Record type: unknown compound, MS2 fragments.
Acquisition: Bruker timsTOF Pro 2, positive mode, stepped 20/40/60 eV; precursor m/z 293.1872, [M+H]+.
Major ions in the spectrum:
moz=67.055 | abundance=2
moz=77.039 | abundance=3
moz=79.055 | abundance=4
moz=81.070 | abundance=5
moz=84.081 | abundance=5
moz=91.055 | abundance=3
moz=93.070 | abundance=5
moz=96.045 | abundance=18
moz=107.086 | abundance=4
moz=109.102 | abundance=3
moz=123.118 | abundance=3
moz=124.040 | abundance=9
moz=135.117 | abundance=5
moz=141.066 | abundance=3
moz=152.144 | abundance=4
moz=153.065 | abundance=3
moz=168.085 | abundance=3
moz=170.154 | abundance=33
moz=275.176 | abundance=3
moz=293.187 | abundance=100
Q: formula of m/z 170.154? C10H20NO+. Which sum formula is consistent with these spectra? C16H24N2O3. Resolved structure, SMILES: Cc1cc(CC(=O)N2CCCC(C3CCOCC3)C2)no1.
